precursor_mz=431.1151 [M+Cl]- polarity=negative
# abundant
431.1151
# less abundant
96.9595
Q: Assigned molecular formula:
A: C20H21ClN6O
Q: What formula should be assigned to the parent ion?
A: C20H21Cl2N6O-
Q: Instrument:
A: Orbitrap ID-X
Q: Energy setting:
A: NCE 15%
